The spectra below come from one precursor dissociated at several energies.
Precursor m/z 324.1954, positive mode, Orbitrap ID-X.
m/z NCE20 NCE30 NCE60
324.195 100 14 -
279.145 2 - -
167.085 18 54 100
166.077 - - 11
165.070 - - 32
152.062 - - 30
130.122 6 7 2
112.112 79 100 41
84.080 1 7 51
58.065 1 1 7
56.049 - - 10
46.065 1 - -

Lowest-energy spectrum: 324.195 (C21H26NO2+) on top. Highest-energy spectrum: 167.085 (C13H11+) on top.
- Adduct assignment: [M+H]+
- Main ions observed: 167.085 C13H11+, 166.077 C13H10+, 165.070 C13H9+, 112.112 C7H14N+, 84.080 C5H10N+, 56.049 C3H6N+
- Best-fit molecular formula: C21H25NO2
- Which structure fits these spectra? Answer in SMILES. CCN1CCCC(OC(=O)C(c2ccccc2)c2ccccc2)C1
- Can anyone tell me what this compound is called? piperidolate
